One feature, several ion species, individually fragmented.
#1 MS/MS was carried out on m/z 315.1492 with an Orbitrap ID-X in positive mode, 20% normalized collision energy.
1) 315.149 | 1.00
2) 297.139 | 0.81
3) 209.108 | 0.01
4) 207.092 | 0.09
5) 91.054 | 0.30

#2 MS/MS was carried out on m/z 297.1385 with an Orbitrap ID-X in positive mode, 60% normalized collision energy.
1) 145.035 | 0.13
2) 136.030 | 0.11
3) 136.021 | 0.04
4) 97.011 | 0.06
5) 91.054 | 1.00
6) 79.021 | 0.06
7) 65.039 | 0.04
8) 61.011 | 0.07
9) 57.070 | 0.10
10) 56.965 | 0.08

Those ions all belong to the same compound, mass 314.1419 from 315.1492 as [M+H]+; 314.1418 from 297.1385 as [M+H-H2O]+.
formula	C21H18N2O
fragments	from the [M+H]+ precursor, 297.139 C21H17N2+; 207.092 C14H11N2+; 91.054 C7H7+
smiles	OC(c1ccccc1)c1nc2ccccc2n1Cc1ccccc1
